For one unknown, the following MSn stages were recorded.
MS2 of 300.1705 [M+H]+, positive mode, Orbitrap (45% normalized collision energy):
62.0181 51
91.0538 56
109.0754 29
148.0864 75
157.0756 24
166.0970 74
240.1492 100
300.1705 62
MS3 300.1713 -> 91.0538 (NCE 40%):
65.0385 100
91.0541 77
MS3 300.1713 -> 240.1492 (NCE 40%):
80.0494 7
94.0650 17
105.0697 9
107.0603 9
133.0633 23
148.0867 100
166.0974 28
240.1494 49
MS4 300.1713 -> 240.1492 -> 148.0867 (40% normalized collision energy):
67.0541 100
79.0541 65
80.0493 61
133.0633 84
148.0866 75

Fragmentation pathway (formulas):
C17H22N3O2+ -(C10H15N3O2)-> C7H7+
C17H22N3O2+ -(C2H4O2)-> C15H18N3+ -(C7H8)-> C8H10N3+
{"formula": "C17H21N3O2", "smiles": "C1Cc2nnc(Cc3ccccc3C)n2CCC1C(=O)OC"}
